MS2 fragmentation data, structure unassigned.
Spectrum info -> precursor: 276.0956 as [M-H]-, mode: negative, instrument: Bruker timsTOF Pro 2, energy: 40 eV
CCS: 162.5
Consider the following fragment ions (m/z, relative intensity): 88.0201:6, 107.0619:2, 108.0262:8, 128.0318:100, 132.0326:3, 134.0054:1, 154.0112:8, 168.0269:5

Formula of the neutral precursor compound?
C14H13F2N3O
Substance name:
N-(3,5-difluorophenyl)-2-[methyl(pyridin-2-yl)amino]acetamide
SMILES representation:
CN(CC(=O)Nc1cc(F)cc(F)c1)c1ccccn1
